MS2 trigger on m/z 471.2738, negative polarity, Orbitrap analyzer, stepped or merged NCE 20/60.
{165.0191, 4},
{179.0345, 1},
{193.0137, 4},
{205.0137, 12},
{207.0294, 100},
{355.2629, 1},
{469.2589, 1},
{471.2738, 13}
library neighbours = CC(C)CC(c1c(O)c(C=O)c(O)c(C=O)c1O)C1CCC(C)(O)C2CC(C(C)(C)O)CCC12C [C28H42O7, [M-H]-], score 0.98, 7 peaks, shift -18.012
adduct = [M-H]-
formula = C28H40O6
precursor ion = C28H39O6-
fragments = 207.0294 C10H7O5-; 205.0137 C10H5O5-; 193.0137 C9H5O5-; 165.0191 C8H5O4-
class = Sesquiterpenoids
smiles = CC(C)CC(c1c(O)c(C=O)c(O)c(C=O)c1O)C1(C)CCC2C1C1C(CCC2(C)O)C1(C)C
